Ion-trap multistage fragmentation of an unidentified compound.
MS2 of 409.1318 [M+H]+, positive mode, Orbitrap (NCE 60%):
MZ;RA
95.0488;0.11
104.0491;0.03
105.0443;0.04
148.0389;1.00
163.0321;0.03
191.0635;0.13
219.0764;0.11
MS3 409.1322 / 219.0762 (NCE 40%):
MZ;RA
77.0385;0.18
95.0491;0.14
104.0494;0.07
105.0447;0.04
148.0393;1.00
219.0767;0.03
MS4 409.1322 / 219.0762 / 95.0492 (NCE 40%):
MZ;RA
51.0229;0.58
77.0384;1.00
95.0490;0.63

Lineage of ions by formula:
C21H21N4O3S+, minus C10H10N2S gives C11H11N2O3+
Formula	C21H20N4O3S
Smiles	O=C(Cn1c(=O)oc2ccccc21)NCCn1nc(-c2cccs2)cc1C1CC1
